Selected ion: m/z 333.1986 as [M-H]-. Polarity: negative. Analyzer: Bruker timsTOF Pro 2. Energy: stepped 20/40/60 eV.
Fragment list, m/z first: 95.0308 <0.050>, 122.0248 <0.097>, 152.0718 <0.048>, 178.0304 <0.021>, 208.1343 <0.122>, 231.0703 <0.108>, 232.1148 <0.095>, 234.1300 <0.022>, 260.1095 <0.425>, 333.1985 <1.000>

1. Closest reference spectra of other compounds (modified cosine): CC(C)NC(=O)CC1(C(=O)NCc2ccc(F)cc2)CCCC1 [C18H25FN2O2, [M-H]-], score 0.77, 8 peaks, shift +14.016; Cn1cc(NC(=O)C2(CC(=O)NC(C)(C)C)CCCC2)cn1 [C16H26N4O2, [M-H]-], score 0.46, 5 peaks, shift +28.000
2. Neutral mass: 334.2057
3. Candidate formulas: C19H27FN2O2 (+0.7 ppm), C14H27F5N2O (+4.6 ppm), C11H26N8O4 (-5.5 ppm), C14H30N4O3S (+6.0 ppm); 18 CHNOPSFCl formulas within 10 ppm
4. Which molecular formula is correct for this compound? C19H27FN2O2
5. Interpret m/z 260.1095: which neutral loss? C4H11N
6. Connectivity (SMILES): c1cc(CNC(=O)C2(CC(=O)NC(C)(C)C)CCCC2)ccc1F
7. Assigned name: 1-[(tert-butylcarbamoyl)methyl]-N-[(4-fluorophenyl)methyl]cyclopentane-1-carboxamide
